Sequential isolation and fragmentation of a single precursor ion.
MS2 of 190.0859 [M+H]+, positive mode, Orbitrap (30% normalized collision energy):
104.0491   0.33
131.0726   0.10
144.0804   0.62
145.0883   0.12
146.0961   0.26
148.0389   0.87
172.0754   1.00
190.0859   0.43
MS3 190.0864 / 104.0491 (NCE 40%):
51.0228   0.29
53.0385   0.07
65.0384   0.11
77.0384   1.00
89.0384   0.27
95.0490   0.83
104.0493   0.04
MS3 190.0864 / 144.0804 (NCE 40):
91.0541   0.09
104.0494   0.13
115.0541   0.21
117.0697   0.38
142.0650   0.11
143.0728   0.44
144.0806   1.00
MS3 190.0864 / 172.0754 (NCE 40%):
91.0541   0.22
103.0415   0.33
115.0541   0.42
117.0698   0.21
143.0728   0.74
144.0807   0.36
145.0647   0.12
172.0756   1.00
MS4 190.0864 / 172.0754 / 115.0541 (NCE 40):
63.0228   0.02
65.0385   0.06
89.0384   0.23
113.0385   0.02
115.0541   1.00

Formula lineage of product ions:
C11H12NO2+, minus C4H6O2 gives C7H6N+
C11H12NO2+, minus CH2O2 gives C10H10N+
C11H12NO2+, minus H2O gives C11H10NO+, minus C2H3NO gives C9H7+
1. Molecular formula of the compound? C11H11NO2
2. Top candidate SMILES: c1cc(C(=O)O)ccc1N1CC=CC1
3. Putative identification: 4-(2,5-dihydro-1H-pyrrol-1-yl)benzoic acid
